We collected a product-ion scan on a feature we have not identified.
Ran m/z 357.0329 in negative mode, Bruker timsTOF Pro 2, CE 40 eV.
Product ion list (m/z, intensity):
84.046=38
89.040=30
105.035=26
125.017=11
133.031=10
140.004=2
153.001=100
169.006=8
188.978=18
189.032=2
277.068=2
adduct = [M-H]-
neutral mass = 358.0390
formula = C14H15ClN2O5S
groups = carboxylic acid; sulfonamide; benzene ring; aryl chloride
smiles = CCc1onc(C)c1NS(=O)(=O)c1cc(Cl)c(C)c(C(=O)O)c1
name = 3-chloro-5-[(5-ethyl-3-methyl-1,2-oxazol-4-yl)sulfamoyl]-2-methylbenzoic acid
